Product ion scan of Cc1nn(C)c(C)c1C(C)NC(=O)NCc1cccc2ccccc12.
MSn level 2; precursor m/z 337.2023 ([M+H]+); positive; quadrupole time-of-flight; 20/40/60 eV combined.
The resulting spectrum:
[111.092,39] [C6H11N2+]  [122.084,3] [C7H10N2+]  [137.108,100] [C8H13N2+]  [141.070,7] [C11H9+]  [180.114,10] [C9H14N3O+]  [337.203,35] [C20H25N4O+]
